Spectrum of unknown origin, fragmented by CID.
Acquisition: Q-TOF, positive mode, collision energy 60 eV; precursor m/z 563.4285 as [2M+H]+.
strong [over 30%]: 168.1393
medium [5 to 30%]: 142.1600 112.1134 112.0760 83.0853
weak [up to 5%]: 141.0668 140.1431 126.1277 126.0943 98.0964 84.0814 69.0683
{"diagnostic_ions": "84.0814 = tetrahydropyridinium (piperidine type)", "formula": "C15H27N3O2", "rdbe": "4", "groups": "lactam, urea, piperidine", "smiles": "CCC1(CC)CCN(C(=O)NCC2CNC(=O)C2)CC1"}
